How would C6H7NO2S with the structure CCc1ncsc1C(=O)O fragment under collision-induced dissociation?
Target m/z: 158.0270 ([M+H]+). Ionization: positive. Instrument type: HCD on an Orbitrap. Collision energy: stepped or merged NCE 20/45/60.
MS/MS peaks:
MZ=44.979; rel=108
MZ=46.995; rel=53
MZ=58.995; rel=47
MZ=63.997; rel=168
MZ=65.001; rel=40
MZ=70.995; rel=48
MZ=72.002; rel=115
MZ=79.021; rel=205
MZ=80.024; rel=128
MZ=85.010; rel=94
MZ=86.005; rel=78
MZ=87.026; rel=55
MZ=99.013; rel=345; ion=C4H5NS+
MZ=114.037; rel=199; ion=C5H8NS+
MZ=158.027; rel=999; ion=C6H8NO2S+
